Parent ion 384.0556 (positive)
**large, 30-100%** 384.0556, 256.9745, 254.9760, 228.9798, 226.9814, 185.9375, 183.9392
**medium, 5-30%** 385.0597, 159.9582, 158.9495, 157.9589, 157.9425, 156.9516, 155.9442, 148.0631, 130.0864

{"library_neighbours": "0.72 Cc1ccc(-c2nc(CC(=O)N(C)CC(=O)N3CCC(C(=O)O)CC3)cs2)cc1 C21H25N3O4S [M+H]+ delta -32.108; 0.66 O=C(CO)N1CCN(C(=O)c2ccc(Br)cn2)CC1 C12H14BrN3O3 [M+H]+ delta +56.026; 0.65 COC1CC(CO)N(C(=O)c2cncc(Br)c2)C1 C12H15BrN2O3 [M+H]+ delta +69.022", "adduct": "[M+H]+", "formula": "C15H18BrN3O4", "name": "1-{2-[1-(3-bromopyridin-4-yl)-N-methylformamido]acetyl}piperidine-4-carboxylic acid", "smiles": "CN(CC(=O)N1CCC(C(=O)O)CC1)C(=O)c1ccncc1Br", "instrument": "Bruker timsTOF Pro 2", "collision_energy": "stepped 20/40/60 eV", "ccs": "171.1"}
